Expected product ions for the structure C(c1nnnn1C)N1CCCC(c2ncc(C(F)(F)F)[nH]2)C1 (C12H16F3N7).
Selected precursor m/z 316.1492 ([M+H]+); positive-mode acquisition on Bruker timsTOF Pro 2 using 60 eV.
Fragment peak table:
#1 94.0651 (30) [C6H8N+]
#2 96.0811 (284) [C6H10N+]
#3 116.0309 (56)
#4 143.0418 (1000) [C6H5F2N2+]
#5 149.0413 (139)
#6 155.0421 (31) [C7H5F2N2+]
#7 163.0486 (888) [C6H6F3N2+]
#8 168.0497 (61)
#9 169.0580 (189) [C8H7F2N2+]
#10 175.0481 (29) [C7H6F3N2+]
#11 183.0736 (35) [C9H9F2N2+]
#12 187.0485 (44) [C8H6F3N2+]
#13 189.0641 (178) [C8H8F3N2+]
#14 204.0753 (54) [C8H9F3N3+]
#15 212.0997 (33) [C10H12F2N3+]
#16 232.1063 (58) [C10H13F3N3+]
CCS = 166.3
